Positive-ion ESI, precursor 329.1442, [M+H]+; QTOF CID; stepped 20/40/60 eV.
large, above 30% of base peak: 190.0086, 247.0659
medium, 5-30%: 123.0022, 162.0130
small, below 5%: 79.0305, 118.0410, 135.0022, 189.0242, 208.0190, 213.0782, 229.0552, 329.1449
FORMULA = C17H20N4OS
SMILES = O=C(c1csc(-c2ncccn2)n1)N(C1CCCCC1)C1CC1
